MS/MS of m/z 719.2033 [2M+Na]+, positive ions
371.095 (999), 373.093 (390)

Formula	C18H21ClN2OS
Precursor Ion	C36H42Cl2N4NaO2S2+
Rdbe	9
Instrument	Bruker timsTOF Pro 2
Collision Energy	40 eV
Ccs	254.8
